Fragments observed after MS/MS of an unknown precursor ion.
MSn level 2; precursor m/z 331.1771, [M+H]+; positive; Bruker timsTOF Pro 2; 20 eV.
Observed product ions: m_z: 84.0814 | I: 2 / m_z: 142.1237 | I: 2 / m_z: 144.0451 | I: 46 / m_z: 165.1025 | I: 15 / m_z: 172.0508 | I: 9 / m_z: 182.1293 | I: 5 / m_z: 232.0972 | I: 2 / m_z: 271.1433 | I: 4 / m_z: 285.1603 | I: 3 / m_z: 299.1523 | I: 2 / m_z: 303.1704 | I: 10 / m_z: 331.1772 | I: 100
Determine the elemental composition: C17H22N4O3. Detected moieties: amide; methoxy; benzene ring; morpholine. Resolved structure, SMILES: COCC1CN(C(=O)c2ccc(-n3ccnn3)cc2)CC(C)(C)O1. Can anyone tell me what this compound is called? 6-(methoxymethyl)-2,2-dimethyl-4-[4-(1H-1,2,3-triazol-1-yl)benzoyl]morpholine.
